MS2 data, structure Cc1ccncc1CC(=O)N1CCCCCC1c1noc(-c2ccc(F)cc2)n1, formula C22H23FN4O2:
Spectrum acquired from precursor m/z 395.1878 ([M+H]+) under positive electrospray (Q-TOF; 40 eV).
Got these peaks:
strong (>30%): 98.0969 [C6H12N+]
medium (5-30%): 134.0607 106.0656 [C7H8N+] 123.0247
weak (<5%): 395.1888 [C22H24FN4O2+]
